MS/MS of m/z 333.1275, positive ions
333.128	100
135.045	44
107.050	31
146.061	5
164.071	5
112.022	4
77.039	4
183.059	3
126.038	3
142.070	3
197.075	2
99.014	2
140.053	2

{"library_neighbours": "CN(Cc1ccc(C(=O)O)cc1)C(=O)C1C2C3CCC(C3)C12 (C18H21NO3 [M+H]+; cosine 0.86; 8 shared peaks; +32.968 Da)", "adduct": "[M+H]+", "neutral_mass": "332.1195", "formula": "C17H20N2O3S", "fragments": "164.071 C9H10NO2+; 146.061 C9H8NO+; 135.045 C8H7O2+; 107.050 C7H7O+; 77.039 C6H5+", "smiles": "c1nc(C(C)(C)C)c(C(=O)N(C)Cc2ccc(C(=O)O)cc2)s1", "name": "4-{[1-(4-tert-butyl-1,3-thiazol-5-yl)-N-methylformamido]methyl}benzoic acid", "instrument": "Bruker timsTOF Pro 2", "collision_energy": "stepped 20/40/60 eV", "ccs": "182.4"}
